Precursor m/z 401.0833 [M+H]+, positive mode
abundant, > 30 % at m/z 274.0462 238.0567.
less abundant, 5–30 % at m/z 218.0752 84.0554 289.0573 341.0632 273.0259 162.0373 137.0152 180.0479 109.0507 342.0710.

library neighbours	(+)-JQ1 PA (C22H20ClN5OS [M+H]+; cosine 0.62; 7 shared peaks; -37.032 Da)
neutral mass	400.0761
candidate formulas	C19H17ClN4O2S (-0.1 ppm), C10H19ClFN8O2PS (-0.4 ppm), C19H23Cl2O3P (-0.4 ppm), C19H19F3O2S2 (-4.6 ppm); 120 CHNOPSFCl formulas within 5 ppm
formula	C19H17ClN4O2S
neutral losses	C2H4O2 (acetic acid) to 341.0632
smiles	Cc1sc2c(c1C)C(c1ccc(Cl)cc1)=NC(CC(=O)O)c1nnc(C)n1-2
instrument	Orbitrap ID-X
collision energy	NCE 60%
